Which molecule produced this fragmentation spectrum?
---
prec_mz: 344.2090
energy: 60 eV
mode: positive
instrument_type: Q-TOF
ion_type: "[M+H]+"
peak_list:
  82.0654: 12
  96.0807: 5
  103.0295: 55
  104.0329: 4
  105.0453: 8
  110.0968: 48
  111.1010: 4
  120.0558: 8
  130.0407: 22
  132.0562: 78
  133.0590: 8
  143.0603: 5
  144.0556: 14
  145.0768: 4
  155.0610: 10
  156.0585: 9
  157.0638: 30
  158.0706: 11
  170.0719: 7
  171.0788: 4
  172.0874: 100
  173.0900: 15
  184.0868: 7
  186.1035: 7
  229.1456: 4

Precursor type [M+H]+; M(neutral) = 344.2090 - 1.0073 = 343.2017 Da.
10 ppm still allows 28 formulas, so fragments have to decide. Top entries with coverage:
C18H25N5O2 +2.6 ppm, 87%
C13H23F2N9 -7.9 ppm, 79%
C23H25N3 -9.1 ppm, 85%
Spectrum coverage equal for C18H25N5O2 and C23H25N3. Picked C18H25N5O2, +2.6 ppm, RDBE 9.
Fragment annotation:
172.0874 C10H10N3+, loss of C8H16N2O2
155.0610 C10H7N2+, loss of C8H19N3O2
144.0556 C8H6N3+, loss of C10H20N2O2
132.0562 C7H6N3+, loss of C11H20N2O2
130.0407 C7H4N3+, loss of C11H22N2O2
120.0558 C6H6N3+, loss of C12H20N2O2
110.0968 C7H12N+, loss of C11H14N4O2
103.0295 C6H3N2+, loss of C12H23N3O2
82.0654 C5H8N+, loss of C13H18N4O2
Match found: C18H25N5O2 / CC(C(=O)N1CCOCC1)N1CCC(CNc2ccc(C#N)cn2)C1
